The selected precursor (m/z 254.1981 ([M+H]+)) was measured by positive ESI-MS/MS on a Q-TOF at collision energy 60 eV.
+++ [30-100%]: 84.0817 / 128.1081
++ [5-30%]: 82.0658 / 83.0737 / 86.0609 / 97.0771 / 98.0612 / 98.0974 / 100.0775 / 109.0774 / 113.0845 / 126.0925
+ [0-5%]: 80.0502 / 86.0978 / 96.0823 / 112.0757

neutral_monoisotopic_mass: 253.1903
Molecular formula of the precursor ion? C12H24N5O+
Fragment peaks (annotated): 128.1081 C7H14NO+; 97.0771 C5H9N2+; 86.0609 C4H8NO+; 84.0817 C5H10N+; 82.0658 C5H8N+
Q: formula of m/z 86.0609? C4H8NO+
Loss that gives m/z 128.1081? C5H10N4
Diagnostic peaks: 100.0775 = methylene-morpholinium
Provide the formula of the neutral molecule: C12H23N5O
How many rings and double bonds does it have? 4
Which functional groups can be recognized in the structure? tertiary amine; morpholine
Canonical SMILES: CC(CN1CCOCC1)N(C)Cc1cn(C)nn1
Compound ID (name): methyl[(1-methyl-1H-1,2,3-triazol-4-yl)methyl][1-(morpholin-4-yl)propan-2-yl]amine
